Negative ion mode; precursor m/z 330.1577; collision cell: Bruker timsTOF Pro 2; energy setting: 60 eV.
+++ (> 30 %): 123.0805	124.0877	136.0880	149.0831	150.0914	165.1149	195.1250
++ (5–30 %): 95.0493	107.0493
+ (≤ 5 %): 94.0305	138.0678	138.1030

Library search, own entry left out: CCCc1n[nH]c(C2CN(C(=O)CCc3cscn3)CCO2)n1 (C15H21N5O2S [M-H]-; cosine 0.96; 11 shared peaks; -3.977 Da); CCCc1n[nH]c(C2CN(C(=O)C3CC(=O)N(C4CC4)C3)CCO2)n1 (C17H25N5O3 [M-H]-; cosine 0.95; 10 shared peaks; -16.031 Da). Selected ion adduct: [M-H]-. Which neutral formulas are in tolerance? C16H21N5O3 (+1.6 ppm), C16H29NO2S2 (+3.0 ppm), C13H25ClF3N3O (+3.5 ppm), C8H26ClN9OS (-6.0 ppm), C9H26N5O6P (+8.8 ppm); 35 CHNOPSFCl formulas within 10 ppm. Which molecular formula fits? C16H21N5O3. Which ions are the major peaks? 195.1250 C9H15N4O-; 165.1149 C8H13N4-; 149.0831 C7H9N4-; 136.0880 C7H10N3-; 124.0877 C6H10N3-. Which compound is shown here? 1-{2-oxo-2-[2-(3-propyl-1H-1,2,4-triazol-5-yl)morpholin-4-yl]ethyl}-1,2-dihydropyridin-2-one. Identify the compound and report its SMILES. c1(C2CN(C(=O)Cn3ccccc3=O)CCO2)nc(CCC)n[nH]1.
